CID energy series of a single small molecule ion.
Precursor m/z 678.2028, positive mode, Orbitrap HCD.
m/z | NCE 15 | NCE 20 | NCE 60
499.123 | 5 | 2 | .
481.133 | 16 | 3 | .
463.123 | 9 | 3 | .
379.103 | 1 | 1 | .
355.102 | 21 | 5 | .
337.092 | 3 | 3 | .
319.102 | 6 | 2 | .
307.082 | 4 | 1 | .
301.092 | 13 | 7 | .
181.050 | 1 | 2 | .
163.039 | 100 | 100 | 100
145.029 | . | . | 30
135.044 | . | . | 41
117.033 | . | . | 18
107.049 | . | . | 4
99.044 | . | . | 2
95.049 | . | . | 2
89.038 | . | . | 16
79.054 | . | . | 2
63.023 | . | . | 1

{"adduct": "[M+NH4]+", "fragments": "481.133 C22H25O12+, 355.102 C16H19O9+, 301.092 C13H17O8+, 163.039 C9H7O3+, 145.029 C9H5O2+, 135.044 C8H7O2+, 117.033 C8H5O+, 89.038 C7H5+", "formula": "C31H32O16", "class": "Pentacarboxylic acids and derivatives", "name": "4-O-(4-Carboxy-3-hydroxy-3-methylbutanoyl)-3,5-di-O-caffeoylquinic acid", "smiles": "CC(O)(CC(=O)O)CC(=O)OC1C(OC(=O)C=Cc2ccc(O)c(O)c2)CC(O)(C(=O)O)CC1OC(=O)C=Cc1ccc(O)c(O)c1"}
